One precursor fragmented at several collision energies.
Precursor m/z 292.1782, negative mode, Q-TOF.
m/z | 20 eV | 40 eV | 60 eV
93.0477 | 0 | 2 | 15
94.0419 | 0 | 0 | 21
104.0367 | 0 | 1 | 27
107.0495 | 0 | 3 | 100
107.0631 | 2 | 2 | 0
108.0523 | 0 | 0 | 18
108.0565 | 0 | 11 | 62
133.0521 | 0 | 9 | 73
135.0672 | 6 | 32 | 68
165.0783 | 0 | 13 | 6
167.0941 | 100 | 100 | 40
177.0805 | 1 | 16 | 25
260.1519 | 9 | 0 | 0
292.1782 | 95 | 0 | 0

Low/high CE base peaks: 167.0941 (C7H11N4O-) / 107.0495 (C7H7O-).
Identify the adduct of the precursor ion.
[M-H]-
Determine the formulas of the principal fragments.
167.0941 C7H11N4O-; 165.0783 C7H9N4O-; 135.0672 C6H7N4-; 133.0521 C6H5N4-; 108.0565 C5H6N3-; 107.0495 C7H7O-; 104.0367 C6H4N2-; 94.0419 C4H4N3-
What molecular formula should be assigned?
C14H23N5O2
Canonical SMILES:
CCN(CC(=O)N1CC(OC)C(c2c[nH]nn2)C1)C1CC1
